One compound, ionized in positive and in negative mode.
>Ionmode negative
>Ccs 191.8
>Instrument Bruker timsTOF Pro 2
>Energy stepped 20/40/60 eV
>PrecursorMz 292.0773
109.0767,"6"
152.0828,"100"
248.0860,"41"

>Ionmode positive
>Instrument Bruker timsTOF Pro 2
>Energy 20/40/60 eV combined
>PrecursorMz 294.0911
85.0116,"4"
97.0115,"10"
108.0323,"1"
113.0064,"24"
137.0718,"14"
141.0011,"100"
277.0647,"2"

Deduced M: 293.0846 from 292.0773 as [M-H]-; 293.0838 from 294.0911 as [M+H]+.
1. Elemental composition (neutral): C13H15N3O3S
2. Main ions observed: from the [M+H]+ precursor, 141.0011 C6H5O2S+; 137.0718 C7H9N2O+; 113.0064 C5H5OS+; 97.0115 C5H5S+; 85.0116 C4H5S+
3. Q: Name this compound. 5-{[(3-propyl-1H-pyrazol-5-yl)formamido]methyl}thiophene-2-carboxylic acid
4. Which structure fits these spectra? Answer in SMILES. N(Cc1ccc(C(=O)O)s1)C(=O)c1cc(CCC)n[nH]1
